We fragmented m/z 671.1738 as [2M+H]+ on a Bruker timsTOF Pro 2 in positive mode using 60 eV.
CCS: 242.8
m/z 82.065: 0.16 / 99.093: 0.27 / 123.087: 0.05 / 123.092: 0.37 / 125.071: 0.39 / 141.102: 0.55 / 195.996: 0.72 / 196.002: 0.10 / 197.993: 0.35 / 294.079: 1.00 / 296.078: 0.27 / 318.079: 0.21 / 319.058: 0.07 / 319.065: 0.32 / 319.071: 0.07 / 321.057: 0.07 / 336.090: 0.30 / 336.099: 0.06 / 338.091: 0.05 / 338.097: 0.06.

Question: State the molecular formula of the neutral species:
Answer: C16H15ClFN3O2
Question: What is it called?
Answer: 9-(3-chloro-5-fluoro-1H-indole-2-carbonyl)-3,9-diazabicyclo[4.2.1]nonan-4-one
Question: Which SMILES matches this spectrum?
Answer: O=C1CC2CCC(CN1)N2C(=O)c1[nH]c2ccc(F)cc2c1Cl
